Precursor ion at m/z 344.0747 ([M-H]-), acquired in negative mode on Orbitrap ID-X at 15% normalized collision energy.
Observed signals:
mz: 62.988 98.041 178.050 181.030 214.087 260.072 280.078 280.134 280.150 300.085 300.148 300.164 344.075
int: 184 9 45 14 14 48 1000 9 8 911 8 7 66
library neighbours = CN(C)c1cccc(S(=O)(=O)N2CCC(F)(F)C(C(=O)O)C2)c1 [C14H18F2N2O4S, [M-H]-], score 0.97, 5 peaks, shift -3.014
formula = C15H14F3NO5
precursor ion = C15H13F3NO5-
fragments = 300.085 C14H13F3NO3-; 280.078 C14H12F2NO3-; 260.072 C14H11FNO3-
neutral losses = CO2 (carbon dioxide) to 300.085
smiles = O=C(c1ccc2c(c1)OCCO2)N1CCC(C(=O)O)(C(F)(F)F)C1
